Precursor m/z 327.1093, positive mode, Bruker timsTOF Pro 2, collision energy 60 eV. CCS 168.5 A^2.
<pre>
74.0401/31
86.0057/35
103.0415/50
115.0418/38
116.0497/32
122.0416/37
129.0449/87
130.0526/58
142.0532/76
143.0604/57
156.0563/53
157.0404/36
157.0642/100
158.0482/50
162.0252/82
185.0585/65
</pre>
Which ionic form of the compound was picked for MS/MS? [M+H]+. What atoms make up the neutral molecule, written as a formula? C14H16F2N4OS. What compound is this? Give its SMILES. CSc1cnn(-c2ccccc2)c1NC(=O)N(C)CC(F)F.
